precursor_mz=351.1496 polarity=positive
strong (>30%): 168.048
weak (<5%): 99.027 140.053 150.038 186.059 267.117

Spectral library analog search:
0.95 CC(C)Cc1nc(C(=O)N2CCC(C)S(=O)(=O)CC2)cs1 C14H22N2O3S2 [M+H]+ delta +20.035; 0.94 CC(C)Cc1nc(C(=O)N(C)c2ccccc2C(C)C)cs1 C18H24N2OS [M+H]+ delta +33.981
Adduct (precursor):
[M+H]+
Uncharged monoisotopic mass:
350.1413
Formula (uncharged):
C16H22N4O3S
Assigned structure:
C(=O)(c1csc(CC(C)C)n1)N1CC(OC)CC1c1nc(C)no1
Instrument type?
Bruker timsTOF Pro 2
Energy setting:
40 eV
Collision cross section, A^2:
181.2
